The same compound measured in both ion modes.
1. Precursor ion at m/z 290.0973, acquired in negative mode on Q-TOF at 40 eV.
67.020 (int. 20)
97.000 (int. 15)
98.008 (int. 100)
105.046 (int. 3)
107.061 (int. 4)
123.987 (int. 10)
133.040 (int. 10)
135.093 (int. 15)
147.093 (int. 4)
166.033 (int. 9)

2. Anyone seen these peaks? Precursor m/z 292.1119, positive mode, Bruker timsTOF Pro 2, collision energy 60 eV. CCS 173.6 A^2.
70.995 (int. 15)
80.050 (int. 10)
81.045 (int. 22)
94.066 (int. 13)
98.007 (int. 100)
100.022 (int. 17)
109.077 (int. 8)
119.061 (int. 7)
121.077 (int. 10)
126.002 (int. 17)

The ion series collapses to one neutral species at 291.1046 from 290.0973 as [M-H]-; 291.1046 from 292.1119 as [M+H]+.
{"formula": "C14H17N3O2S", "fragments": "from the [M-H]- precursor, 135.093 C8H11N2-; 123.987 C5H2NOS-; 98.008 C4H4NS-; 97.000 C4H3NS-; 67.020 C4H3O-", "smiles": "C(C)n1cc(C2OCCC2C(=O)Nc2ccsc2)cn1", "name": "(2S,3S)-2-(1-ethyl-1H-pyrazol-4-yl)-N-(thiophen-3-yl)oxolane-3-carboxamide"}
